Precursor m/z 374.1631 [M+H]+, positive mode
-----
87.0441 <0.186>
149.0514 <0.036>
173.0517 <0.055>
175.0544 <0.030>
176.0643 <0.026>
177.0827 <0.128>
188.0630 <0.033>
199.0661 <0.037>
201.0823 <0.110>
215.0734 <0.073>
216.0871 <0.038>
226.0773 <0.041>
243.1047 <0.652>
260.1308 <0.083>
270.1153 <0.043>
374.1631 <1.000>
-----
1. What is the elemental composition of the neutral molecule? C18H20FN5O3
2. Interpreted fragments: 243.1047 C13H12FN4+; 201.0823 C12H10FN2+; 87.0441 C4H7O2+
3. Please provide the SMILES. N#Cc1c(CCCNC(=O)C2COCCO2)nn(-c2ccc(F)cc2)c1N
4. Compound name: N-{3-[5-amino-4-cyano-1-(4-fluorophenyl)-1H-pyrazol-3-yl]propyl}-1,4-dioxane-2-carboxamide
5. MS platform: Bruker timsTOF Pro 2
6. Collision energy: stepped 20/40/60 eV
7. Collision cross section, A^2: 192.8
